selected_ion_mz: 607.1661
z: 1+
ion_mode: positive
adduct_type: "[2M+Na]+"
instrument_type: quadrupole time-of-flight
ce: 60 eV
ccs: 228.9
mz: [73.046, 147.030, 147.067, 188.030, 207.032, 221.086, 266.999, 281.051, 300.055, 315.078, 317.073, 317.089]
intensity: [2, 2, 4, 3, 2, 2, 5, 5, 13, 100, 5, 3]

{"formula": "C14H16N2O3S", "fragments": "315.078 C14H16N2NaO3S+", "smiles": "COc1cccn(CC(=O)N(C)Cc2cccs2)c1=O"}
